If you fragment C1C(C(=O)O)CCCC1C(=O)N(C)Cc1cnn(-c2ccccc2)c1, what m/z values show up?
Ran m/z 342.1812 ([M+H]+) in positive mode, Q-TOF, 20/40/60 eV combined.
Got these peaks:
157.077 100
128.051 9
130.066 9
155.069 7
324.171 5
77.039 5
342.182 4
117.058 4
